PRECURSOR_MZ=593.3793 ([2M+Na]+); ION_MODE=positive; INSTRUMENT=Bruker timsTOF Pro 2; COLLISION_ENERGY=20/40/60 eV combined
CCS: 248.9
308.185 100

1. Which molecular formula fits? C16H23N5
2. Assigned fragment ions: 308.185 C16H23N5Na+
